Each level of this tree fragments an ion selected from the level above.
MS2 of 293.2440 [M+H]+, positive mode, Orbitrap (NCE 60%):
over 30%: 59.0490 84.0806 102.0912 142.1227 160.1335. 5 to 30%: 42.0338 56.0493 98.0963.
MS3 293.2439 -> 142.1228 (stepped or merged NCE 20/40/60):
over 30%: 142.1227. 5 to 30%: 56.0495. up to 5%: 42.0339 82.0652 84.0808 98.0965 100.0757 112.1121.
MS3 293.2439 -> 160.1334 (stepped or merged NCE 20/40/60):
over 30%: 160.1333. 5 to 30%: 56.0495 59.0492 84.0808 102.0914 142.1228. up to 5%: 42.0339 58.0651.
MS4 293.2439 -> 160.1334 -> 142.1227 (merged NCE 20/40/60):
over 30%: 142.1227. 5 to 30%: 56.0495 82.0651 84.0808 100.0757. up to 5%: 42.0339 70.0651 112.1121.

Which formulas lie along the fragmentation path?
C14H33N2O4+ -(C6H17NO3)-> C8H16NO+
C14H33N2O4+ -(C6H15NO2)-> C8H18NO2+ -(H2O)-> C8H16NO+
- What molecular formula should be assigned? C14H32N2O4
- Compound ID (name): N,N,N',N'-Tetrakis(2-hydroxypropyl)ethylenediamine
- Resolved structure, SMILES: CC(O)CN(CCN(CC(C)O)CC(C)O)CC(C)O
